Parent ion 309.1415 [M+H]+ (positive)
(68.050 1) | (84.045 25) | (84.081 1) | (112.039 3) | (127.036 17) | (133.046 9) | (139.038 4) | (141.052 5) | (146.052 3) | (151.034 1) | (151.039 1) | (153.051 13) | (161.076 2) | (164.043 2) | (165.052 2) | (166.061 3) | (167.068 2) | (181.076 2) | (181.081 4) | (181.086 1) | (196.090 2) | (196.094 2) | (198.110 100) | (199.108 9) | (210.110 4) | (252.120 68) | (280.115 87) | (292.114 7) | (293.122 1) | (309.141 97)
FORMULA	C16H18F2N2O2
FRAGMENTS	280.115 C15H16F2NO2+, 252.120 C14H16F2NO+, 198.110 C11H14F2N+, 127.036 C7H5F2+, 84.045 C4H6NO+
SMILES	O=C1CC(C(=O)N2CCC(c3cccc(F)c3F)CC2)CN1
INSTRUMENT	Bruker timsTOF Pro 2
COLLISION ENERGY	stepped 20/40/60 eV
CCS	173.7
